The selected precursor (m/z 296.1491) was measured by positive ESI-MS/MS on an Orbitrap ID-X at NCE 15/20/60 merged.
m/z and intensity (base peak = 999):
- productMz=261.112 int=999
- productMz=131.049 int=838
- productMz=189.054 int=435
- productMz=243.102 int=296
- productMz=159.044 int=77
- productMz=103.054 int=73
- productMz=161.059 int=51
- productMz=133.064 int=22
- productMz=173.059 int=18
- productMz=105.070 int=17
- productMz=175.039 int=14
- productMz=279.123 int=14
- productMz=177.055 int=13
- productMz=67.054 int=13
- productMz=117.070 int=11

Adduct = [M+NH4]+
Formula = C15H18O5
Np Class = Shikimates and Phenylpropanoids / Coumarins / Simple coumarins
Name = Meranzin
Smiles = O=c1ccc2ccc(OC)c(CC(O)C(C)(C)O)c2o1
Main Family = Rutaceae
